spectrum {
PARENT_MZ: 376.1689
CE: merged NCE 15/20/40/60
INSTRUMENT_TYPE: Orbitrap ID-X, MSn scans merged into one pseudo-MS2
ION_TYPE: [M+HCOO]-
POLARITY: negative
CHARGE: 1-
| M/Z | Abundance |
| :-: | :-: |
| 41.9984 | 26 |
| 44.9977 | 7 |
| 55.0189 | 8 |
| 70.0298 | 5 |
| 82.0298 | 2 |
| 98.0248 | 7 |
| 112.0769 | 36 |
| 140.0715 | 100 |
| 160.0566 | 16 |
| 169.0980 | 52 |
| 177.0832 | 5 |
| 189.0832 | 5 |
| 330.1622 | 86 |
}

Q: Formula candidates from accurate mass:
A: C11H22FN9S (+1.2 ppm), C10H24ClF2N7O (+2.4 ppm), C18H22FN3O2 (+3.3 ppm), C18H25N3OS (-3.4 ppm); 17 CHNOPSFCl formulas within 5 ppm
Q: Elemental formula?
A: C18H22FN3O2
Q: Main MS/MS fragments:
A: 330.1622 C18H21FN3O2-, 169.0980 C8H13N2O2-, 140.0715 C7H10NO2-, 112.0769 C6H10NO-, 41.9984 CNO-
Q: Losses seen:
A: CH2O2 (formic acid from the adduct) to 330.1622
Q: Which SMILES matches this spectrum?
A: CC(C)NC(=O)C1CC(=O)N(CCc2c[nH]c3ccc(F)cc23)C1
